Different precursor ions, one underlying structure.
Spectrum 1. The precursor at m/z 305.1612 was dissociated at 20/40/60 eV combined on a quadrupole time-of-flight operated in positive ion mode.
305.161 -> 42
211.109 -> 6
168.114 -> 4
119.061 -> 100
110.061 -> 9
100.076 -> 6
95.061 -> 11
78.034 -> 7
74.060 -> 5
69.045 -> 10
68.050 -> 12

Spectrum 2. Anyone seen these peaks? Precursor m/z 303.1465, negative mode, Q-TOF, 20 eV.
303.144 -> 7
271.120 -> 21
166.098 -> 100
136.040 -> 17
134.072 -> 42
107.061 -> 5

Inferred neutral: 304.1539 from 305.1612 as [M+H]+, 304.1538 from 303.1465 as [M-H]-
FORMULA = C15H20N4O3
FRAGMENTS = from the [M+H]+ precursor, 119.061 C7H7N2+; 110.061 C6H8NO+; 95.061 C5H7N2+; 69.045 C3H5N2+; 68.050 C4H6N+
SMILES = COC1CC(c2ncc[nH]2)N(C(=O)Cc2c(C)noc2C)C1
